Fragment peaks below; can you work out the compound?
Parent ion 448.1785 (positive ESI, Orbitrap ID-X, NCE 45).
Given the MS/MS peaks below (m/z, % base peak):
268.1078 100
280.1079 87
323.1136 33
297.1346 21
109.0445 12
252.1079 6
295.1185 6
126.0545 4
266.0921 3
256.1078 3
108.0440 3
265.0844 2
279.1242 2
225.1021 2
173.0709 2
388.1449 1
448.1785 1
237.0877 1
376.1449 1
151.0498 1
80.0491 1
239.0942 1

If [M+H]+ is correct, the neutral compound is 448.1785 - 1.0073 = 447.1712 Da.
formula_candidates=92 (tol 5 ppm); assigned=C24H22FN5O3; error=+1.2 ppm; rdbe=16
My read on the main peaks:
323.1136 C17H15N4O3+, loss of C7H8FN
297.1346 C16H17N4O2+, loss of C8H6FNO
295.1185 C16H15N4O2+, loss of C8H8FNO
280.1079 C16H14N3O2+, loss of C8H9FN2O
268.1078 C15H14N3O2+, loss of C9H9FN2O
109.0445 C7H6F+, loss of C17H17N5O3; fluorobenzyl
Substructures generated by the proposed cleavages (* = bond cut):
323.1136 *C(=O)N1CCc2nc3cc(-c4ccc(OC)cc4)[nH]n3c(=O)c2C1
297.1346 *N1CCc2nc3cc(-c4ccc(OC)cc4)[nH]n3c(=O)c2C1
295.1185 *N1CCc2nc3cc(-c4ccc(OC)cc4)[nH]n3c(=O)c2C1
280.1079 *CCc1nc2cc(-c3ccc(OC)cc3)[nH]n2c(=O)c1C*
Result: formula C24H22FN5O3, SMILES COc1ccc(-c2cc3nc4c(c(=O)n3[nH]2)CN(C(=O)NCc2cccc(F)c2)CC4)cc1
